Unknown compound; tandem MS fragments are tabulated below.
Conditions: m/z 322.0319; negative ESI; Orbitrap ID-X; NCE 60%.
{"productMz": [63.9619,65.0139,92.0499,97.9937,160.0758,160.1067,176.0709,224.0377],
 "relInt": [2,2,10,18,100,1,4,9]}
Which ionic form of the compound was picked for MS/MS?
[M-H]-
MONOISOTOPIC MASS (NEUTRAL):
323.0398
Formula, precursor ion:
C13H12N3O3S2-
Annotate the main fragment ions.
224.0377 C10H10NO3S-; 160.0758 C10H10NO-; 97.9937 C3H2N2S-; 92.0499 C6H6N-
Determine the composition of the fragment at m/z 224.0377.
C10H10NO3S-
From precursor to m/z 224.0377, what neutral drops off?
C3H2N2S
Provide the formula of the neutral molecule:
C13H13N3O3S2
Calc. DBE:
9
List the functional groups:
amide, sulfonamide, benzene ring, thiazole
Chemical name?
N-[4-(1,3-thiazol-2-ylsulfamoyl)phenyl]cyclopropanecarboxamide
Give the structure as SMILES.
O=C(Nc1ccc(S(=O)(=O)Nc2nccs2)cc1)C1CC1
